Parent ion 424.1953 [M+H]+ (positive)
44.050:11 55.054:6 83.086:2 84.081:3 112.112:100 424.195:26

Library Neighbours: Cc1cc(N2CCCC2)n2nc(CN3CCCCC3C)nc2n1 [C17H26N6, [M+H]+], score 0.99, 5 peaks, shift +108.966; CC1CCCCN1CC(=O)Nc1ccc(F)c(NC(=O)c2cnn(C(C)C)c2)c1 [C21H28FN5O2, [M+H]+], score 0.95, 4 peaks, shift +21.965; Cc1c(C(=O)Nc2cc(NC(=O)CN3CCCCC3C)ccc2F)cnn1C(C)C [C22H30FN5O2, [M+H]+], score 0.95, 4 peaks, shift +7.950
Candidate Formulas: C20H24F3N5O2 (-0.4 ppm), C15H30FN7O2S2 (-1.5 ppm), C19H29ClF3N3O2 (-4.8 ppm); 60 CHNOPSFCl formulas within 5 ppm
Formula: C20H24F3N5O2
Fragments: 112.112 C7H14N+, 55.054 C4H7+, 44.050 C2H6N+
Diagnostic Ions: 84.081 = tetrahydropyridinium (piperidine type)
Rdbe: 10
Groups: amide; tertiary amine; benzene ring; piperidine; pyrazole; aryl fluoride
Smiles: CC1CCCCN1CC(=O)Nc1ccc(F)c(NC(=O)c2cnn(C)c2C(F)F)c1
Instrument: Orbitrap ID-X
Collision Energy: merged NCE 20/45/60
